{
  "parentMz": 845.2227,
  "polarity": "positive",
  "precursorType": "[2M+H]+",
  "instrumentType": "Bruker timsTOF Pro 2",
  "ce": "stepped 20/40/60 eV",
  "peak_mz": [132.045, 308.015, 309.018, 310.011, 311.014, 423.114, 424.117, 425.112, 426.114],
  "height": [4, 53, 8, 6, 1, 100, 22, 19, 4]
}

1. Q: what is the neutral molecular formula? C20H23ClN2O4S
2. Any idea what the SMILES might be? O=C(c1ccc(CNS(=O)(=O)c2cccc(Cl)c2)cc1)N1CC(C)OC(C)C1
